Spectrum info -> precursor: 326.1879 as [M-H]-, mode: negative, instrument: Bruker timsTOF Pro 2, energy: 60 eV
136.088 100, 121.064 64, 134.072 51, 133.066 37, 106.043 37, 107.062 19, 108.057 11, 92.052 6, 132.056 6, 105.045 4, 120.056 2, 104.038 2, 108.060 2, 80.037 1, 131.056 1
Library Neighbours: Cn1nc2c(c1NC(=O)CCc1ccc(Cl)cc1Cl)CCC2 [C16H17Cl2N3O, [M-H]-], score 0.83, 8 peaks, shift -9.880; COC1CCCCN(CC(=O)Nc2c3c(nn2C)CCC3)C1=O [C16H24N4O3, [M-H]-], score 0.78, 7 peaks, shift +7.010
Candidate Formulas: C12H25N9S (-0.6 ppm), C11H27ClFN7O (+0.6 ppm), C14H28F3N3S (-1.3 ppm), C19H25N3O2 (+1.5 ppm), C14H31FNO4P (-7.0 ppm); 27 CHNOPSFCl formulas within 10 ppm
Formula: C19H25N3O2
Fragments: 136.088 C7H10N3-, 134.072 C7H8N3-, 133.066 C9H9O-, 121.064 C8H9O-, 106.043 C5H4N3-
Smiles: O(C)c1cccc(CC(C)CC(=O)Nc2c3c(nn2C)CCC3)c1
